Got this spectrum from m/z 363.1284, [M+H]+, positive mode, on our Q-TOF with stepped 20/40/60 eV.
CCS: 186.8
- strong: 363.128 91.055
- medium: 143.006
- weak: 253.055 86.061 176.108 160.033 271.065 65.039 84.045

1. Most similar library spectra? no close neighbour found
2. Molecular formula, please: C19H20ClFN2O2
3. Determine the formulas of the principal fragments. 143.006 C7H5ClF+
4. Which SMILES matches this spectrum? N(Cc1c(F)cccc1Cl)C(=O)C1(O)CCN(Cc2ccccc2)C1
